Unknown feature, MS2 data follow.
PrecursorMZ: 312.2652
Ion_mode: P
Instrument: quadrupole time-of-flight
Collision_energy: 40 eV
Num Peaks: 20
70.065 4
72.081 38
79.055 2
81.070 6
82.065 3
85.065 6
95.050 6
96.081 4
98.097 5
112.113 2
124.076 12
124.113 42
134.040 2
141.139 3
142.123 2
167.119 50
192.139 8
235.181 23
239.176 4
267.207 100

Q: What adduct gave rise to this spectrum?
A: [M+H]+
Q: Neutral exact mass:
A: 311.2573
Q: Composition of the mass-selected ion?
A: C17H34N3O2+
Q: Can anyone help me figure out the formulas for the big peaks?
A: 267.207 C15H27N2O2+, 235.181 C14H23N2O+, 192.139 C12H18NO+, 167.119 C9H15N2O+, 124.113 C8H14N+, 124.076 C7H10NO+, 95.050 C6H7O+, 72.081 C4H10N+
Q: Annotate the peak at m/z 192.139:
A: C12H18NO+
Q: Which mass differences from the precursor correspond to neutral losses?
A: C2H7N (dimethylamine or ethylamine) to 267.207
Q: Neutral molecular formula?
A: C17H33N3O2
Q: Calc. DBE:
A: 3
Q: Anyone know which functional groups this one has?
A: amide, methoxy, tertiary amine, piperidine
Q: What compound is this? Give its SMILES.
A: COC1(CC(=O)NCC2CCN(CCN(C)C)CC2)CCC1
Q: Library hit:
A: N-({1-[2-(dimethylamino)ethyl]piperidin-4-yl}methyl)-2-(1-methoxycyclobutyl)acetamide
